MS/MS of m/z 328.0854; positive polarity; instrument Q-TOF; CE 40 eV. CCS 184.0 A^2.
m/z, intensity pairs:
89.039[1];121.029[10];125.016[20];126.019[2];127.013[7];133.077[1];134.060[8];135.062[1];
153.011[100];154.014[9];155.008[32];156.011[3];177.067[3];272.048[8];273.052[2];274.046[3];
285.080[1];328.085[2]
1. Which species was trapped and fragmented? [M+H]+
2. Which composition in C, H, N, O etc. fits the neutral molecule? C17H14ClN3O2
3. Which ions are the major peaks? 153.011 C8H6ClO+; 134.060 C8H8NO+; 125.016 C7H6Cl+
4. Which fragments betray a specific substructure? 125.016 = chlorobenzyl
5. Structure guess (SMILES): Cc1nnc(-c2ccc(NC(=O)c3cccc(Cl)c3C)cc2)o1
